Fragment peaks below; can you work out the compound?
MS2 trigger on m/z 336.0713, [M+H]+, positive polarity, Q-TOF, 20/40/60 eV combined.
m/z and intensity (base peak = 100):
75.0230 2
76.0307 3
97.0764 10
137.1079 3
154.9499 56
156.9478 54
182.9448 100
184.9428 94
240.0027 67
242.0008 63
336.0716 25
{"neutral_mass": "335.0633", "formula": "C15H18BrN3O", "name": "3-bromo-N-[2-(3,5-dimethyl-1H-pyrazol-1-yl)propyl]benzamide", "smiles": "Cc1cc(C)n(C(C)CNC(=O)c2cccc(Br)c2)n1"}
